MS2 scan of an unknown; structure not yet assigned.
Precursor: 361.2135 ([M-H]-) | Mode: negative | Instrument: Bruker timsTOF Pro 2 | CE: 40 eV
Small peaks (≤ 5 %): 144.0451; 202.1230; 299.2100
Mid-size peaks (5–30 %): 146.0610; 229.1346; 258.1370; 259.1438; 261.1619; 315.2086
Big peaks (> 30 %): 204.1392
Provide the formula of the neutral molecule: C20H30N2O4
Substructure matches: carboxylic acid; amide; tertiary amine; benzene ring; morpholine
Resolved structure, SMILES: CCC(C)N(CC(=O)O)C(=O)c1ccc(CN2CC(C)OC(C)C2)cc1
Library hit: 2-[N-(butan-2-yl)-1-{4-[(2,6-dimethylmorpholin-4-yl)methyl]phenyl}formamido]acetic acid
